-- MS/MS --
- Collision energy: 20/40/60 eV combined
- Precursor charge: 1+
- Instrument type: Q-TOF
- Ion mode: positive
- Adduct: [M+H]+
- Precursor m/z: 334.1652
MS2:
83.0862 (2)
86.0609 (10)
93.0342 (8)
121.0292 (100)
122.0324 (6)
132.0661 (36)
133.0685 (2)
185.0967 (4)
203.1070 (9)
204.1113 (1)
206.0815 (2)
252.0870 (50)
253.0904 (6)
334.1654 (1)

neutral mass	333.1576
formula	C18H23NO5
smiles	O=C(O)C1CN(C(=O)c2ccccc2OC2CCCCC2)CCO1
